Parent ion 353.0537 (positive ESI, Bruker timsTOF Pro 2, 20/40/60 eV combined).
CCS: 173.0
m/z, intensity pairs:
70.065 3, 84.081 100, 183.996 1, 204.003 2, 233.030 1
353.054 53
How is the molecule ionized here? [M+H]+. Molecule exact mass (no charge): 352.0460. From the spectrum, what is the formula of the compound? C13H15ClF2N2O3S. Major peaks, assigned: 84.081 C5H10N+, 70.065 C4H8N+. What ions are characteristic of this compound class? 84.081 = tetrahydropyridinium (piperidine type). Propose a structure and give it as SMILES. O=C(Nc1ccc(Cl)c(S(=O)(=O)N2CCCCC2)c1)C(F)F.
